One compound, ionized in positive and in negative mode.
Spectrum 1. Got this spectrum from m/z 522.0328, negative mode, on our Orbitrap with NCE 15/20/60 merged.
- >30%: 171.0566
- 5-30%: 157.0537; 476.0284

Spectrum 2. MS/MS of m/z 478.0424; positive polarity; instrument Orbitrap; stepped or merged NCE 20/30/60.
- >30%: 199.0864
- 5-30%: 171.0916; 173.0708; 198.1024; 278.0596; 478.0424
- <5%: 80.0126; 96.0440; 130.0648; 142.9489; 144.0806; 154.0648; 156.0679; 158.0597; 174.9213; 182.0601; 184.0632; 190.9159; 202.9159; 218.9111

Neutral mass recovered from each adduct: 477.0346 from 522.0328 as [M+HCOO]-; 477.0351 from 478.0424 as [M+H]+.
1. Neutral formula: C20H20BrN3O4S
2. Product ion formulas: from the [M+H]+ precursor, 278.0596 C12H12N3O3S+, 199.0864 C12H11N2O+, 198.1024 C12H12N3+, 173.0708 C10H9N2O+, 171.0916 C11H11N2+
3. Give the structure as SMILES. CCOc1ccc(Br)cc1S(=O)(=O)NCCn1nc(-c2ccccc2)ccc1=O
